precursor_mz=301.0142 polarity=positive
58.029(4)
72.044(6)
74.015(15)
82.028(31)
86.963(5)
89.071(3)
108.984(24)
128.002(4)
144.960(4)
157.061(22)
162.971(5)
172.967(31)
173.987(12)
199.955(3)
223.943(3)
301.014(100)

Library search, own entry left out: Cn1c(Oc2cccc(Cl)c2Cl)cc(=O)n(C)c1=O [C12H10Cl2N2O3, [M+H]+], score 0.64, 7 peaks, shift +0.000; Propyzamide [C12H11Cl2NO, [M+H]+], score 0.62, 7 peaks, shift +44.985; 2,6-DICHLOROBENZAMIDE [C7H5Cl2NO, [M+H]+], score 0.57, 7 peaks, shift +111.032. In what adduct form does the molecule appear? [M+H]+. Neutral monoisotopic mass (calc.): 300.0068. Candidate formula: C12H10Cl2N2O3. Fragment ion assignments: 162.971 C6H5Cl2O+, 157.061 C6H9N2O3+, 144.960 C6H3Cl2+, 108.984 C6H2Cl+, 74.015 C6H2+. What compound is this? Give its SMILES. O=c1n(C)c(Oc2ccc(Cl)c(Cl)c2)cc(=O)n1C. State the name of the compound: 6-(3,4-dichlorophenoxy)-1,3-dimethyl-2,4(1H,3H)-pyrimidinedione. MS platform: Orbitrap ID-X, MSn scans merged into one pseudo-MS2. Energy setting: NCE 20/40/60 merged.
